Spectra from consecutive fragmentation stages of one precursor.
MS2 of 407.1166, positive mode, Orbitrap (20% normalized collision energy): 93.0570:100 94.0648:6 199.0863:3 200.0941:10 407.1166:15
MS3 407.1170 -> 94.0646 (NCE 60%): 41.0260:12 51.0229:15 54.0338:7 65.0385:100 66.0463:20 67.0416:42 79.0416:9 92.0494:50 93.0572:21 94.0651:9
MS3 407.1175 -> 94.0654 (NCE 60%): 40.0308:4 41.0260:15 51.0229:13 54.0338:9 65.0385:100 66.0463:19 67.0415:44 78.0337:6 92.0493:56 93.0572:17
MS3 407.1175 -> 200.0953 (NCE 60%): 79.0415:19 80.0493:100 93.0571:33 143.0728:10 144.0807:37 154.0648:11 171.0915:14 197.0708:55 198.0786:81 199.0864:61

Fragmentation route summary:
C21H19N4O3S+ -(C15H11N3O3S)-> C6H8N+
C21H19N4O3S+ -(C15H11N3O3S)-> C6H8N+
C21H19N4O3S+ -(C9H7N2O2S)-> C12H12N2O+
ADDUCT: [M+H]+
FORMULA: C21H18N4O3S
SMILES: n1ccc(COc2ccc(NS(=O)(=O)c3cnn(-c4ccccc4)c3)cc2)cc1
